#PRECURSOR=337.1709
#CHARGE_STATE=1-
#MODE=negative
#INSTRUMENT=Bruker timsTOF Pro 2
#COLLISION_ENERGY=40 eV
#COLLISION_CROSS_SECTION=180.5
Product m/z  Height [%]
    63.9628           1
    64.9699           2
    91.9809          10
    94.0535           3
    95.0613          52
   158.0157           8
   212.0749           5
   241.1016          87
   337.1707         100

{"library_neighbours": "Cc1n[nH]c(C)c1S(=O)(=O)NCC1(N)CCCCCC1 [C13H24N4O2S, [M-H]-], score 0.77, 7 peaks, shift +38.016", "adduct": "[M-H]-", "formula": "C16H26N4O2S", "fragments": "241.1016 C11H17N2O2S-; 212.0749 C10H14NO2S-; 158.0157 C5H6N2O2S-; 95.0613 C5H7N2-; 94.0535 C5H6N2-; 91.9809 CH2NO2S-", "rdbe": "6", "smiles": "Cc1n[nH]c(C)c1S(=O)(=O)NCC1(N)C2CC3CC(C2)CC1C3"}
